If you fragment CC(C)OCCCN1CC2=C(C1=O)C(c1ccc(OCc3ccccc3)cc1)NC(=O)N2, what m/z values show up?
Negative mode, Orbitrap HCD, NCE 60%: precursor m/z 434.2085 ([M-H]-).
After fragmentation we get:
m=342.144;h=0.946,
m=299.138;h=0.432,
m=250.118;h=0.383,
m=248.102;h=0.122,
m=222.123;h=1.000,
m=201.065;h=0.063,
m=157.052;h=0.219,
m=156.044;h=0.350,
m=130.041;h=0.050,
m=93.034;h=0.062,
m=65.998;h=0.052,
m=41.998;h=0.788
